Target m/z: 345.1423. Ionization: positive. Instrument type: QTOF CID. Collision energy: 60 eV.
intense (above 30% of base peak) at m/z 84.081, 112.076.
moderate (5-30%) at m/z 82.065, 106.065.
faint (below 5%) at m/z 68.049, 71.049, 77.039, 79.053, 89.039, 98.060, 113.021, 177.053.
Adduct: [M+H]+
Fragments: 112.076 C6H10NO+; 106.065 C7H8N+; 84.081 C5H10N+
Formula: C16H19F3N2O3
Rdbe: 7
Groups: amide, lactam, benzene ring, trifluoromethyl
Smiles: CN1C(=O)CCCC1C(=O)Nc1ccc(COCC(F)(F)F)cc1
